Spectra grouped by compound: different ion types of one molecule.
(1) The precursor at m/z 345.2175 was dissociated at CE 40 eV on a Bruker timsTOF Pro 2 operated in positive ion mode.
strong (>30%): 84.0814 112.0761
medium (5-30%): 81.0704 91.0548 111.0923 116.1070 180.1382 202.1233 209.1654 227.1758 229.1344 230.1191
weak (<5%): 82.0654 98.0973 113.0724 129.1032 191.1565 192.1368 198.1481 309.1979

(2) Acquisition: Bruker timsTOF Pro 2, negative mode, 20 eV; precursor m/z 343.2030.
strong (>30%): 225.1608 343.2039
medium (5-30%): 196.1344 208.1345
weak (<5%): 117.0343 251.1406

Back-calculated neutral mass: 344.2102 from 345.2175 as [M+H]+, 344.2103 from 343.2030 as [M-H]-.
{"formula": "C20H28N2O3", "fragments": "from the [M+H]+ precursor, 209.1654 C12H21N2O+; 202.1233 C13H16NO+; 112.0761 C6H10NO+; 91.0548 C7H7+; 84.0814 C5H10N+", "name": "N-[(2-hydroxycyclopentyl)methyl]-1-(2-phenylacetyl)piperidine-3-carboxamide", "smiles": "O=C(NCC1CCCC1O)C1CCCN(C(=O)Cc2ccccc2)C1"}
